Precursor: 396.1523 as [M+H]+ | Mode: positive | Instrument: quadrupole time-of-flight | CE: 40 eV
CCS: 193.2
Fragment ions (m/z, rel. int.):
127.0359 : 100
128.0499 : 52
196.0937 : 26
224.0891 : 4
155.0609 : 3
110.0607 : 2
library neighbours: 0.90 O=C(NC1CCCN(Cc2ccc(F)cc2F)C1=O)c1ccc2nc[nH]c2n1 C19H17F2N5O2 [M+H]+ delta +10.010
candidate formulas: C22H19F2N3O2 (+1.2 ppm), C12H26ClF3N5O2P (-3.7 ppm), C14H28F3NO4S2 (+9.7 ppm); 129 CHNOPSFCl formulas within 10 ppm
formula: C22H19F2N3O2
groups: amide, lactam, benzene ring, pyridine, aryl fluoride
smiles: O=C(NC1CCCN(Cc2ccc(F)cc2F)C1=O)c1nccc2ccccc12
